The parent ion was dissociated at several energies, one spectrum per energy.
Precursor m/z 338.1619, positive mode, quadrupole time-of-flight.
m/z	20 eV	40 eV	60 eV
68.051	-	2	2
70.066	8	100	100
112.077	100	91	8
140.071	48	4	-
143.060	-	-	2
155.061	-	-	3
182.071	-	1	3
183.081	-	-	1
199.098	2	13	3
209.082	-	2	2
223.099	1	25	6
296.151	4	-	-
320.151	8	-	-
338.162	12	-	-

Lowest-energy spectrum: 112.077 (C6H10NO+) on top. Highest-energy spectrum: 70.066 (C4H8N+) on top.
What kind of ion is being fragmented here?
[M+H]+
Which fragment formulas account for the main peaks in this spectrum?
223.099 C13H11N4+; 199.098 C11H11N4+; 140.071 C7H10NO2+; 112.077 C6H10NO+; 70.066 C4H8N+
Anyone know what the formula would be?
C18H19N5O2
Structure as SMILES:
CC(=O)N1CCCC1C(=O)Nc1cc(C)n(-c2cccc(C#N)c2)n1
Identity:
1-acetyl-N-[1-(3-cyanophenyl)-5-methyl-1H-pyrazol-3-yl]pyrrolidine-2-carboxamide
